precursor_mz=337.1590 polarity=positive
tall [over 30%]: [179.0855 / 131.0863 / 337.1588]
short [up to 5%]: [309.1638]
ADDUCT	[M+H]+
NEUTRAL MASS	336.1508
CANDIDATE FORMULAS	C17H24N2O3S (+2.9 ppm), C14H23ClF2N4O (-3.3 ppm), C20H20F4 (+4.8 ppm); 50 CHNOPSFCl formulas within 10 ppm
FORMULA	C17H24N2O3S
PRECURSOR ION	C17H25N2O3S+
FRAGMENTS	309.1638 C16H25N2O2S+, 131.0863 C10H11+
NEUTRAL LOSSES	CO (carbon monoxide) to 309.1638
SMILES	CCS(=O)(=O)N1CCN(C(=O)Cc2ccc3c(c2)CCC3)CC1
INSTRUMENT	Bruker timsTOF Pro 2
COLLISION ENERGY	20 eV
CCS	179.1
